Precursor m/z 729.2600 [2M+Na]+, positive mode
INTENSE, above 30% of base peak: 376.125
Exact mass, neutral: 353.1351
So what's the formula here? C17H18F3N3O2
Which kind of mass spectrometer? Bruker timsTOF Pro 2
Energy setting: 40 eV
CCS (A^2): 258.7
